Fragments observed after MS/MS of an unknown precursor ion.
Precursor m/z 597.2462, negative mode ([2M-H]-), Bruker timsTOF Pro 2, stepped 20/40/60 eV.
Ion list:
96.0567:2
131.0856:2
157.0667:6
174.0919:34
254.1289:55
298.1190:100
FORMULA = C16H17N3O3
SMILES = Cc1ccccc1C1CC1C(=O)Nc1ccn(CC(=O)O)n1
NAME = 2-{3-[2-(2-methylphenyl)cyclopropaneamido]-1H-pyrazol-1-yl}acetic acid
